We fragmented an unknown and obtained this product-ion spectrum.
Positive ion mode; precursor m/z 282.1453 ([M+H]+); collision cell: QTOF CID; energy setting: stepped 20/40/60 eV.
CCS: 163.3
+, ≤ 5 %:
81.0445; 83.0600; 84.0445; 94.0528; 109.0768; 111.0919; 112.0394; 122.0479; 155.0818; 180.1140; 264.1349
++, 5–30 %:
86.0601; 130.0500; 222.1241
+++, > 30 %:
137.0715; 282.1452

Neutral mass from [M+H]+: 282.1453 - 1.0073 = 281.1380 Da.
Formula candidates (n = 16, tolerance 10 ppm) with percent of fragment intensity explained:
C13H19N3O4 +1.7 ppm, 97%
C11H16FN7O -7.2 ppm, 80%
C13H20ClN5 -9.6 ppm, 74%
Peak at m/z 130.0500: consistent with C5H8NO3+ from C13H19N3O4, impossible for C11H16FN7O.
Fragment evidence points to C13H19N3O4; deviation +1.7 ppm, 6 rings plus double bonds.
Can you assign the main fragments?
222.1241 C11H16N3O2+, loss of acetic acid (C2H4O2)
137.0715 C7H9N2O+, loss of C6H11NO3
130.0500 C5H8NO3+, loss of C8H12N2O
111.0919 C6H11N2+, loss of C7H9NO4
86.0601 C4H8NO+, loss of C9H12N2O3
81.0445 C4H5N2+, loss of C9H15NO4
Assign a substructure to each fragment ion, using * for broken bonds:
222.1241 *C1COCCN1C(=O)c1cc(CC)nn1C
137.0715 *C(=O)c1cc(CC)nn1C
111.0919 *c1cc(CC)nn1C
86.0601 *C1COCCN1*
Answer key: 2-[4-(3-ethyl-1-methyl-1H-pyrazole-5-carbonyl)morpholin-3-yl]acetic acid (C13H19N3O4); SMILES CCc1cc(C(=O)N2CCOCC2CC(=O)O)n(C)n1
